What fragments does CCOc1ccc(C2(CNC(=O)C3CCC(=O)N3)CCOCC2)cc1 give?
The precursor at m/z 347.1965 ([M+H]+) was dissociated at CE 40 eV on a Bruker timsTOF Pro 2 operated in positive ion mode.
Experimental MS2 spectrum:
big peaks [30-100%] | 84.045; 97.065; 107.050; 135.081; 145.066; 147.082; 173.097
mid-size peaks [5-30%] | 84.082; 114.092; 161.097; 175.112; 201.128
